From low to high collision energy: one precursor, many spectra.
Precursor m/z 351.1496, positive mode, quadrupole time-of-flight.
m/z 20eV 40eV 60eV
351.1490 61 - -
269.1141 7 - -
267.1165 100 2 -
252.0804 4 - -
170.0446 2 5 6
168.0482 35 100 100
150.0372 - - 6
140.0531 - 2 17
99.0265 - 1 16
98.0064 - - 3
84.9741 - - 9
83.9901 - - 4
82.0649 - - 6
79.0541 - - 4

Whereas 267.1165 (C13H19N2O2S+) is the most intense fragment under gentle conditions, 168.0482 (C8H10NOS+) prevails under harsh ones.
Adduct: [M+H]+
Formula: C16H22N4O3S
Smiles: COC1CC(c2nnc(C)o2)N(C(=O)c2csc(CC(C)C)n2)C1
